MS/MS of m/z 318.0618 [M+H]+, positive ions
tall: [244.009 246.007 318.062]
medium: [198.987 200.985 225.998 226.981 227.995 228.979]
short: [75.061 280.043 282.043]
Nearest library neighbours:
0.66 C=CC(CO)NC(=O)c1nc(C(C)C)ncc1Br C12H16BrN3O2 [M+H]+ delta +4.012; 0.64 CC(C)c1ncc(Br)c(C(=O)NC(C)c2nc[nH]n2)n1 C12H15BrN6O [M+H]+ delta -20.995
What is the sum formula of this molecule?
C12H17BrFN3O
Which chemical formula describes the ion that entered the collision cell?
C12H18BrFN3O+
In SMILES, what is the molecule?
CC(C)c1ncc(Br)c(C(=O)NC(C)(C)CF)n1
Which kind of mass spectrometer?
Bruker timsTOF Pro 2
Which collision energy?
20 eV
CCS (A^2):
162.5
